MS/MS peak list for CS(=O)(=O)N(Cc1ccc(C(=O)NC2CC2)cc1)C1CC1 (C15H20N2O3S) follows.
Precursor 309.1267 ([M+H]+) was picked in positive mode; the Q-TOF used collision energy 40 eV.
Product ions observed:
90.046; 51 | 115.054; 48 | 116.050; 999 | 117.070; 65 | 127.055; 113 |
143.074; 102 | 144.045; 253 | 144.082; 199 | 145.088; 136 | 172.076; 493
